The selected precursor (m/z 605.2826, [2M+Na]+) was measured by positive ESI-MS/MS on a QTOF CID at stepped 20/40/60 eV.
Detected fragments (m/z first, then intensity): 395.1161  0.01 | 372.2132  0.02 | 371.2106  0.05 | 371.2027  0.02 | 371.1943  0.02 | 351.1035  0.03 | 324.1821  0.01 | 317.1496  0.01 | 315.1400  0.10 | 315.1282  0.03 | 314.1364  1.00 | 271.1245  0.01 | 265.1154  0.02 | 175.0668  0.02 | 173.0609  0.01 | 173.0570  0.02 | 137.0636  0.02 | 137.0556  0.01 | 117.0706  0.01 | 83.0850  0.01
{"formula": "C16H21NO4", "smiles": "Cc1ccc(C)c(C(=O)N(CC(=O)O)C2CCOCC2)c1"}
